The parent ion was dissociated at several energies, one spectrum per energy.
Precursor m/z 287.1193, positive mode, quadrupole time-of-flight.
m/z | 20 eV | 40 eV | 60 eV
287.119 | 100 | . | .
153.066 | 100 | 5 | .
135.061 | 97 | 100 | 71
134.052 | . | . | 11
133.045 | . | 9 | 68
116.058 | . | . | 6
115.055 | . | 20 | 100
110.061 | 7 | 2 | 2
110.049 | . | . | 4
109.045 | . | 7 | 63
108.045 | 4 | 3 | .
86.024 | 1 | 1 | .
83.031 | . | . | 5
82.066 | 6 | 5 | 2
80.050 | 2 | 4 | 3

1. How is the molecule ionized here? [M+H]+
2. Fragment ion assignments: 153.066 C7H9N2O2+; 135.061 C9H8F+; 133.045 C9H6F+; 109.045 C7H6F+
3. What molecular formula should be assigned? C16H15FN2O2
4. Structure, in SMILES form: O=C(NC1CCc2cc(F)ccc21)c1cc(C2CC2)no1
5. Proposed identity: 3-cyclopropyl-N-(5-fluoro-2,3-dihydro-1H-inden-1-yl)-1,2-oxazole-5-carboxamide
